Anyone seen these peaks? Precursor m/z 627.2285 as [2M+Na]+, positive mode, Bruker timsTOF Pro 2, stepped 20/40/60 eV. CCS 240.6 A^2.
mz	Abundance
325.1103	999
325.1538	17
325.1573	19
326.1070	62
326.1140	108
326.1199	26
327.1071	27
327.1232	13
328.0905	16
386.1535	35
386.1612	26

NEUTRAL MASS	302.1201
FORMULA	C15H18N4OS
